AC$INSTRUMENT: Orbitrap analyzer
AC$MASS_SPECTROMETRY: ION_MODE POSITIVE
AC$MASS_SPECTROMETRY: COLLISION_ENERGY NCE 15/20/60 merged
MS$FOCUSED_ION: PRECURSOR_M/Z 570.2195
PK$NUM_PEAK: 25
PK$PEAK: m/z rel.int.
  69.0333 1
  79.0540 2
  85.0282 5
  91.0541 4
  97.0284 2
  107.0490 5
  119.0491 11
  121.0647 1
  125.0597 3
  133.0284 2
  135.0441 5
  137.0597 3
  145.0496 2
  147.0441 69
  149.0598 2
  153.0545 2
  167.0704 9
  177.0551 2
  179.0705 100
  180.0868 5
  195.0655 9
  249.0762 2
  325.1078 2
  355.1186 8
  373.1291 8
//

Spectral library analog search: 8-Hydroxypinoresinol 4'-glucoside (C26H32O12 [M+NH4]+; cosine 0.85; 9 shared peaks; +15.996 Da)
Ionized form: [M+NH4]+
Monoisotopic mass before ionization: 552.1843
Proposed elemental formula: C26H32O13
Which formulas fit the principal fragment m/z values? 179.0705 C10H11O3+, 147.0441 C9H7O2+, 119.0491 C8H7O+
Which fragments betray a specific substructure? 91.0541 = benzyl/tropylium
What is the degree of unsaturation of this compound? 11
Superclass/class: Lignans, neolignans and related compounds > Lignan glycosides
NP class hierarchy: Shikimates and Phenylpropanoids > Lignans
So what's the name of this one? Prinsepiol-4-O-Beta-D-Glucopyranoside
Identify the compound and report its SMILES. COc1cc(C2OCC3(O)C(c4ccc(OC5OC(CO)C(O)C(O)C5O)c(OC)c4)OCC23O)ccc1O
